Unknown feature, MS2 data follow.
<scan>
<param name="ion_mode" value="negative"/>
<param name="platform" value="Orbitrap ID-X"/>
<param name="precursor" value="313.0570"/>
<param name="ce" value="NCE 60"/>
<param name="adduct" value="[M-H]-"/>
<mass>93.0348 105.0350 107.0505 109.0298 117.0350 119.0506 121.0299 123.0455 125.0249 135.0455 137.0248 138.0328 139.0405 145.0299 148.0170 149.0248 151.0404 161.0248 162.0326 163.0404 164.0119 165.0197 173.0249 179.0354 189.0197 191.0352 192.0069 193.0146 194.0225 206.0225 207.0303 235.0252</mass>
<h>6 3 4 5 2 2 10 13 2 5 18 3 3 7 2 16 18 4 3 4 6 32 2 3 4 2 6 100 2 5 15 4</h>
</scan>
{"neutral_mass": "314.0638", "precursor_ion": "C13H13O9-", "formula": "C13H14O9", "rdbe": "7", "groups": "lactone; phenol; alcohol; benzene ring", "name": "Norbergenin", "smiles": "O=C1OC2C(OC(CO)C(O)C2O)c2c1cc(O)c(O)c2O", "reported_from": "Ardisia japonica, Mallotus philippinensis, Mallotus japonicus and others"}
